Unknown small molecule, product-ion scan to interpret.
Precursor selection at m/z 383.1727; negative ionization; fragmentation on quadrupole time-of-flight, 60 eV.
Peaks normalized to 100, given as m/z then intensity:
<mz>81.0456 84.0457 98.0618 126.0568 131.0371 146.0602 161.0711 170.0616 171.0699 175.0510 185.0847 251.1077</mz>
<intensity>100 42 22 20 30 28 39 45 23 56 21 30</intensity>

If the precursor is [M-H]-, then M = 383.1727 + 1.0073 = 384.1800 Da.
Even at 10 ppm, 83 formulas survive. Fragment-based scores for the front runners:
C20H24N4O4 +0.6 ppm, 100%
C17H25FN4O5 -2.4 ppm, 100%
C15H25ClN8O2 +2.8 ppm, 100%
Parsimony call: C20H24N4O4 (+0.6 ppm, RDBE 11) beats C17H25FN4O5, which covers the fragments equally but needs more heteroatom kinds.
Peak-by-peak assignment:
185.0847 C10H9N4-, loss of C10H14O4
175.0510 C9H7N2O2-, loss of C11H16N2O2
170.0616 C11H8NO-, loss of C9H15N3O3
161.0711 C9H9N2O-, loss of C11H14N2O3
146.0602 C9H8NO-, loss of C11H15N3O3
126.0568 C6H8NO2-, loss of C14H15N3O2
98.0618 C5H8NO-, loss of C15H15N3O3
84.0457 C4H6NO-, loss of C16H17N3O3
81.0456 C4H5N2-, loss of C16H18N2O4
All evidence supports C20H24N4O4 with the connectivity CN(Cc1ccc(C(=O)O)cc1)C(=O)C1CCC(=O)N(C)C1c1cnn(C)c1.
